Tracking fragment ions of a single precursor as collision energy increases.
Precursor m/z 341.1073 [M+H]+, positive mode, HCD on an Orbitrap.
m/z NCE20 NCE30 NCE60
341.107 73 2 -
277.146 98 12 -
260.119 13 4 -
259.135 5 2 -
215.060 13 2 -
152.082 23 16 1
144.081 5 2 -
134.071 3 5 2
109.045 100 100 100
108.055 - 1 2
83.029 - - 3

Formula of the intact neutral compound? C14H17FN4O3S
Assigned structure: O=S(=O)(Cc1ccccc1F)NCC1CCC(c2ncn[nH]2)O1
Name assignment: 1-(2-fluorophenyl)-N-{[(2R,5S)-5-(1H-1,2,4-triazol-5-yl)oxolan-2-yl]methyl}methanesulfonamide
